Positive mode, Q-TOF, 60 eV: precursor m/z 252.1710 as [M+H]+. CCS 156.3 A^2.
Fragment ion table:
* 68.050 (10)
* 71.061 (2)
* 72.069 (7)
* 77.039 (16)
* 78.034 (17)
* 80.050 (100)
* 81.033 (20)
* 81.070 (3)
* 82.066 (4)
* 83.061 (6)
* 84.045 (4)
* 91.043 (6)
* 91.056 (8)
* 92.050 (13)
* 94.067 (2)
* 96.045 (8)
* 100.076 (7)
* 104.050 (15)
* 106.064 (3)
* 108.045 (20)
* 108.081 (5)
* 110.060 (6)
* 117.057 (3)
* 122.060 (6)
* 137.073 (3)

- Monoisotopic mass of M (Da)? 251.1634
- Which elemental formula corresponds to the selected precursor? C13H22N3O2+
- Main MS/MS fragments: 108.045 C6H6NO+; 81.033 C5H5O+; 80.050 C5H6N+
- Propose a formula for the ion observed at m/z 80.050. C5H6N+
- Loss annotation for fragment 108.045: C7H16N2O
- Formula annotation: C13H21N3O2
- What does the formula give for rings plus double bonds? 5
- Groups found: alcohol, secondary amine, tertiary amine, pyridine, pyrrolidine
- 2D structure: CCOc1cccc(CN(C)C2CNCC2O)n1
